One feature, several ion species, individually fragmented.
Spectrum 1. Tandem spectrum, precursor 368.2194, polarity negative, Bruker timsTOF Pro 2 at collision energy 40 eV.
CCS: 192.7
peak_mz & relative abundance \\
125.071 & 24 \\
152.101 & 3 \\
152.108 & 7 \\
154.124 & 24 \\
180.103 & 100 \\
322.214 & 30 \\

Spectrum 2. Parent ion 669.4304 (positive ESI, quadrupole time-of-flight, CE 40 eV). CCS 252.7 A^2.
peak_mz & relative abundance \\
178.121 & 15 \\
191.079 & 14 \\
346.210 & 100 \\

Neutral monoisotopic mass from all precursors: 323.2212 from 368.2194 as [M+HCOO]-; 323.2206 from 669.4304 as [2M+Na]+.
{"formula": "C17H29N3O3", "fragments": "from the [M+HCOO]- precursor, 322.214 C17H28N3O3-, 180.103 C10H14NO2-, 154.124 C9H16NO-, 152.108 C9H14NO-, 125.071 C6H9N2O-", "smiles": "CC(=O)N1CCC(NC(=O)NC2(CO)CC3CCC2CC3)CC1"}
